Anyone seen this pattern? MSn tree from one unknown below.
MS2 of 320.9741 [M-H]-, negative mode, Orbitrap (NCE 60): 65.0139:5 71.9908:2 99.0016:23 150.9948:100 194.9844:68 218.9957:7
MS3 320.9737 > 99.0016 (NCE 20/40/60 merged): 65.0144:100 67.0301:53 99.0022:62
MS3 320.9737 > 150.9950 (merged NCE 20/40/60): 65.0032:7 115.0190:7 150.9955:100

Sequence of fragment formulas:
C13H6ClN2O4S- -(C10H3ClO4)-> C3H3N2S-
C13H6ClN2O4S- -(C5H2N2O3S)-> C8H4ClO-
- Top-ranked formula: C13H7ClN2O4S
- Enter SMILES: O=C(Nc1nccs1)c1c(O)c2cc(Cl)ccc2oc1=O
